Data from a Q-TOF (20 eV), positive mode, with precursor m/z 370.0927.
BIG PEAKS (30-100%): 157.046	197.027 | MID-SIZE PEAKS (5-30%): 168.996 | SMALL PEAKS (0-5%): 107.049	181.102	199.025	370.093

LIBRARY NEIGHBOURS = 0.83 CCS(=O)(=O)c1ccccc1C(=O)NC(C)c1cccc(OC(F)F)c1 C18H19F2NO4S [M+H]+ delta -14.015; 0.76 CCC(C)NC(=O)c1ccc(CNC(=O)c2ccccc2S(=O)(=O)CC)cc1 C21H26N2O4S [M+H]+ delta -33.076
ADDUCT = [M+H]+
NEUTRAL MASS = 369.0846
FORMULA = C17H17F2NO4S
FRAGMENTS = 168.996 C7H5O3S+; 157.046 C8H7F2O+; 107.049 C7H7O+
RDBE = 9
GROUPS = amide, sulfone, benzene ring
SMILES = c1cccc(S(=O)(=O)CC)c1C(=O)NCc1ccc(OC(F)F)cc1
